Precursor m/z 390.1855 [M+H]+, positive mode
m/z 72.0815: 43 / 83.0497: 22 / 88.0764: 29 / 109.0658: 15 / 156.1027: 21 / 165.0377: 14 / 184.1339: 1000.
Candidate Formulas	C20H27N3O3S (+2.3 ppm), C22H25F2NO3 (-5.2 ppm), C13H27F3N5O3P (-5.5 ppm); 88 CHNOPSFCl formulas within 10 ppm
Formula	C20H27N3O3S
Fragments	184.1339 C10H18NO2+, 72.0815 C4H10N+
Smiles	c1c(-c2nnc(CN3CCOCC4(CCOCC4)C3)o2)sc2c1CCCC2
Instrument	Bruker timsTOF Pro 2
Collision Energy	40 eV
Ccs	202.4
